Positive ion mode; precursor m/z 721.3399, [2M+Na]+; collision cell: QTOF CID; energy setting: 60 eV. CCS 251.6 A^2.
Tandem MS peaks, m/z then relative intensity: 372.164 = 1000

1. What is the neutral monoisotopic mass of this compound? 349.1750
2. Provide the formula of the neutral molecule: C16H23N5O4
